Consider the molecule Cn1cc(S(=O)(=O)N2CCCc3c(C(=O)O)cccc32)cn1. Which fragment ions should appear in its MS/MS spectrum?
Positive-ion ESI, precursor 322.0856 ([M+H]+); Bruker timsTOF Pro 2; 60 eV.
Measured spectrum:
**Strong, >30%** 132.081 [C9H10N+] 130.066 [C9H8N+] 117.058 [C8H7N+] 82.053 [C4H6N2+]
**Medium, 5-30%** 176.071 [C10H10NO2+] 174.055 [C10H8NO2+] 158.061 [C10H8NO+] 115.054 [C9H7+] 105.070 [C8H9+] 103.054 [C8H7+] 81.045 [C4H5N2+] 77.039 [C6H5+]
CCS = 168.3
